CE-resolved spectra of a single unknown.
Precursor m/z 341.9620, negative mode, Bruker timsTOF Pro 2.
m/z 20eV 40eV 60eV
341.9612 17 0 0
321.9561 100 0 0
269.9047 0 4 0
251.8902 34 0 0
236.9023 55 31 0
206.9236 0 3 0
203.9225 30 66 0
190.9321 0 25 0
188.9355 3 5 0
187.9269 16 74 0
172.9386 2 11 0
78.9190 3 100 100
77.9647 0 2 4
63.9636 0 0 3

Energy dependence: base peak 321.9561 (C10H10BrFNO3S-) at low CE -> 78.9190 (Br-) at high CE.
{"adduct": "[M-H]-", "fragments": "321.9561 C10H10BrFNO3S-, 236.9023 C6H3BrFO2S-, 190.9321 C6H2BrF2-, 78.9190 Br-", "formula": "C10H12BrF2NO3S", "name": "3-bromo-2,4-difluoro-N-[(2R)-1-hydroxybutan-2-yl]benzene-1-sulfonamide", "smiles": "CCC(CO)NS(=O)(=O)c1ccc(F)c(Br)c1F"}
